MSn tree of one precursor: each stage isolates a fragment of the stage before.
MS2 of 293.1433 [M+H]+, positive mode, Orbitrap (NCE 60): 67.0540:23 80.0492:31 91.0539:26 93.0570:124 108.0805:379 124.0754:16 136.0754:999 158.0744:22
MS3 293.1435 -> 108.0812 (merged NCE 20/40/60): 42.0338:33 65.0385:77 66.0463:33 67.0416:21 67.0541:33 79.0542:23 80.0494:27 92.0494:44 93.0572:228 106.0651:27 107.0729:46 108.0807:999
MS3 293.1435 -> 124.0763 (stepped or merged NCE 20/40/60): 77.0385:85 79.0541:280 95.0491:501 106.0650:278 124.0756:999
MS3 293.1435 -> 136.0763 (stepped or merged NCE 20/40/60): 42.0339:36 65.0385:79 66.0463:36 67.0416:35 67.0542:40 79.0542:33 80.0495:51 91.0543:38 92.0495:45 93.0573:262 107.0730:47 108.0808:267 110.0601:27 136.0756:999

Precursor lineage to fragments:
C14H21N4OS+ -(C7H11N3OS)-> C7H10N+
C14H21N4OS+ -(C7H11N3S)-> C7H10NO+
C14H21N4OS+ -(C6H11N3S)-> C8H10NO+
Empirical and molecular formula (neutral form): C14H20N4OS. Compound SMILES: CC(C)(C)c1nsc(NCc2c(C)cc(C)[nH]c2=O)n1.
